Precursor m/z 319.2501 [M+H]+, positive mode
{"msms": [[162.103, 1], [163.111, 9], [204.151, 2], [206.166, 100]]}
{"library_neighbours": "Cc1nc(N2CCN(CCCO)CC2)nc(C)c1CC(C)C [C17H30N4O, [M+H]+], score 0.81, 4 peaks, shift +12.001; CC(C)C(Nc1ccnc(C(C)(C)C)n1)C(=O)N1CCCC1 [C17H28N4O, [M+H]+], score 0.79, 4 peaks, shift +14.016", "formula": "C18H30N4O", "fragments": "206.166 C12H20N3+", "smiles": "Cc1nc(NC(C)C(=O)N2CCCCC2)nc(C)c1CC(C)C", "instrument": "Bruker timsTOF Pro 2", "collision_energy": "40 eV", "ccs": "184.1"}
